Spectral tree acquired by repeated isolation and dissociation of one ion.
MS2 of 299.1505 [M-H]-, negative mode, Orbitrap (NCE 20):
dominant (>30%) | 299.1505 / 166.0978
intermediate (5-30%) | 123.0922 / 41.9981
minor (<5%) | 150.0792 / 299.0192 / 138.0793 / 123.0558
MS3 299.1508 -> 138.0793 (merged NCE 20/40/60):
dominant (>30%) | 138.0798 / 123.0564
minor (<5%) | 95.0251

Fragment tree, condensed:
C16H19N4O2- -(C9H9N2O)-> C7H10N2O-
{"formula": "C16H20N4O2", "smiles": "COc1ccc(C=NNC(=O)c2cc(C(C)(C)C)[nH]n2)cc1"}
